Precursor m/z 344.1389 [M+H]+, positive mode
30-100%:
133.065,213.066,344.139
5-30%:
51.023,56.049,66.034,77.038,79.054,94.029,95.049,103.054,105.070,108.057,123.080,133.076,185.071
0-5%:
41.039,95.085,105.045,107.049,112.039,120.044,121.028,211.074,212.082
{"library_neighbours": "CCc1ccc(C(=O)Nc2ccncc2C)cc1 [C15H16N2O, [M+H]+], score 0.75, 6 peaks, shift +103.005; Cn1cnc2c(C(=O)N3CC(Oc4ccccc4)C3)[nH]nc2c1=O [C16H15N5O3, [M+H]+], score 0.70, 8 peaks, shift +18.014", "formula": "C21H17N3O2", "fragments": "133.065 C9H9O+, 105.070 C8H9+, 79.054 C6H7+", "diagnostic_ions": "77.038 = phenyl", "groups": "amide, benzene ring, pyridine", "smiles": "c1(C)cc(C)cc(C(=O)Nc2ccc(-c3nc4ncccc4o3)cc2)c1", "instrument": "Orbitrap ID-X, MSn scans merged into one pseudo-MS2", "collision_energy": "merged NCE 20/40/60"}
